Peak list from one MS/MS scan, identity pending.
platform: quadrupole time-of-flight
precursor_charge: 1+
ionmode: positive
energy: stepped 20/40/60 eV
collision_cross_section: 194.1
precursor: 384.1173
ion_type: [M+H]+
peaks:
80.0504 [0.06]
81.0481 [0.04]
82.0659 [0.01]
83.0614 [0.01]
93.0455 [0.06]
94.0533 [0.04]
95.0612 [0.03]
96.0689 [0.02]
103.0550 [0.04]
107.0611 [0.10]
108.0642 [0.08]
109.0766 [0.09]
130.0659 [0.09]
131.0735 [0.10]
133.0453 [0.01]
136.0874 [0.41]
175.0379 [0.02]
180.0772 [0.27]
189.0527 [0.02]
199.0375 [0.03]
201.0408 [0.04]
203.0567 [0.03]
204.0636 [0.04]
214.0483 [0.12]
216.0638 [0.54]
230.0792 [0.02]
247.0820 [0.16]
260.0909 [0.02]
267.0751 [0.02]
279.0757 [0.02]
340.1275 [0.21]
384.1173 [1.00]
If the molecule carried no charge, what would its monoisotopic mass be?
383.1093
Determine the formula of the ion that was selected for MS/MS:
C17H17F3N3O4+
Major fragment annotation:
216.0638 C10H9F3NO+; 180.0772 C8H10N3O2+; 136.0874 C7H10N3+
Annotate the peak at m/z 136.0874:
C7H10N3+
What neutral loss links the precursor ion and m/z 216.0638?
C7H8N2O3
Identify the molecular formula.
C17H16F3N3O4
Q: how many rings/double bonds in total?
10
What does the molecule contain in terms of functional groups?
carboxylic acid; tertiary amine; benzene ring; morpholine; trifluoromethyl
Give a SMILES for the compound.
O=C(O)c1cnc(CN2CCOC(c3cccc(OC(F)(F)F)c3)C2)cn1
